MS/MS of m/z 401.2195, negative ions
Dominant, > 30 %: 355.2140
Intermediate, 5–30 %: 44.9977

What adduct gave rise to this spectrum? [M+HCOO]-. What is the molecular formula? C20H28N4O2. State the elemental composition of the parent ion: C21H29N4O4-. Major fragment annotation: 355.2140 C20H27N4O2-. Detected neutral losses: CH2O2 (formic acid from the adduct) to 355.2140. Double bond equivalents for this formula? 9. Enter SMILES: O=C(NCCc1c[nH]c2ccccc12)N1CCCC1CN1CCOCC1. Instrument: Orbitrap ID-X. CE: 15% (normalized).
